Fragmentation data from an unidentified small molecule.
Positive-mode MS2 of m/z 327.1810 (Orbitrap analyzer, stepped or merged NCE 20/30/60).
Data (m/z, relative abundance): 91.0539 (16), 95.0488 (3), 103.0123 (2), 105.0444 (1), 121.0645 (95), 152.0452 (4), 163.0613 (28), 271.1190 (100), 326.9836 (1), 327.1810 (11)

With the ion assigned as [M+H]+, the free molecule has mass 327.1810 - 1.0073 = 326.1737.
5 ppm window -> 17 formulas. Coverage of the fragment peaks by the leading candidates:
C18H30OS2 -0.3 ppm, 97%
C13H23ClN8 +0.9 ppm, 96%
C18H22N4O2 -1.7 ppm, 99%
Since C18H22N4O2 explains more fragment intensity than any rival, it was chosen (-1.7 ppm, RDBE 10).
Major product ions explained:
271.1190 C14H15N4O2+, loss of butene (C4H8)
163.0613 C7H7N4O+, loss of C11H16O
121.0645 C8H9O+, loss of C10H14N4O
95.0488 C6H7O+, loss of C12H16N4O
91.0539 C7H7+, loss of C11H16N4O2; benzyl/tropylium
Putative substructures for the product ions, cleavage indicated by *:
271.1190 *n1ncc2c(C)nn(Cc3cccc(OC)c3)c(=O)c21
163.0613 *Cn1nc(C)c2cnn(*)c2c1=O
121.0645 *Cc1cccc(OC)c1
95.0488 *Oc1cccc(*)c1
ID: COc1cccc(Cn2nc(C)c3cnn(C(C)(C)C)c3c2=O)c1  FORMULA: C18H22N4O2
